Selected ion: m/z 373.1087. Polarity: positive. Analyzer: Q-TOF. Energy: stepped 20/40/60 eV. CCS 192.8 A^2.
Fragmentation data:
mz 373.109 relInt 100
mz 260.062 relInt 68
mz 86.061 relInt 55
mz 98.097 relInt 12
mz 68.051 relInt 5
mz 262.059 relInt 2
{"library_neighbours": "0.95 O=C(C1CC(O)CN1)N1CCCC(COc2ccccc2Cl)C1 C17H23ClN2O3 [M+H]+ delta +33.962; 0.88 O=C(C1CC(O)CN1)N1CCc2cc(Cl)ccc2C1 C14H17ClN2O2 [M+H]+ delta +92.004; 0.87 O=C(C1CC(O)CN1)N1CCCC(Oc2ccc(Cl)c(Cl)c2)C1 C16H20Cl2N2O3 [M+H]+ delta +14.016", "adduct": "[M+H]+", "formula": "C17H22Cl2N2O3", "rdbe": "7", "groups": "amide, alcohol, secondary amine, benzene ring, piperidine, pyrrolidine, aryl chloride", "smiles": "O=C(C1CC(O)CN1)N1CCC(COc2cc(Cl)cc(Cl)c2)CC1", "name": "5-{4-[(3,5-dichlorophenoxy)methyl]piperidine-1-carbonyl}pyrrolidin-3-ol"}
